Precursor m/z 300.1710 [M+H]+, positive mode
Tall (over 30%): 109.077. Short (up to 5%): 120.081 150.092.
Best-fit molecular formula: C17H21N3O2. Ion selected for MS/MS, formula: C17H22N3O2+. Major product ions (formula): 150.092 C9H12NO+; 109.077 C6H9N2+. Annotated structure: Cc1c(CCC(=O)N2c3ccccc3OCC2C)cnn1C. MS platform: Bruker timsTOF Pro 2. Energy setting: 40 eV. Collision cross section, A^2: 171.2.
